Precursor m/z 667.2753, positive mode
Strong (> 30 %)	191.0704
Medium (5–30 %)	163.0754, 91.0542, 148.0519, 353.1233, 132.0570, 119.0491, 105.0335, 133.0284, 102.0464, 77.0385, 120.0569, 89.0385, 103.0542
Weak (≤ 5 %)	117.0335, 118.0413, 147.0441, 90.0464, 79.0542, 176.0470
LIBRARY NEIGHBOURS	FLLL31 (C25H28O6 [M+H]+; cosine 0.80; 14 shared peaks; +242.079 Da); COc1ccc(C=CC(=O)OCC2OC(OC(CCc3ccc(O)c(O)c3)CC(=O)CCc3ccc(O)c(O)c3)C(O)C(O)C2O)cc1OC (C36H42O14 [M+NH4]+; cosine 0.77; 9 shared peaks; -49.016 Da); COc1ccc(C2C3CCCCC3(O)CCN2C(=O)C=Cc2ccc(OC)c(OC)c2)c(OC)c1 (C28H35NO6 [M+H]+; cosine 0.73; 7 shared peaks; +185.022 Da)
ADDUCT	[M+H]+
NEUTRAL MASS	666.2676
FORMULA	C36H42O12
FRAGMENTS	353.1233 C17H21O8+, 191.0704 C11H11O3+, 163.0754 C10H11O2+, 148.0519 C9H8O2+, 91.0542 C7H7+
CLASS	Phenylpropanoids and polyketides > Diarylheptanoids > Linear diarylheptanoids
SMILES	COc1ccc(C=CC(=O)OCC2OC(OC(CCc3ccc(O)cc3)CC(=O)CCc3ccc(O)cc3)C(O)C(O)C2O)cc1OC
INSTRUMENT	Orbitrap ID-X, MSn scans merged into one pseudo-MS2
COLLISION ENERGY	NCE 15/20/40/60 merged
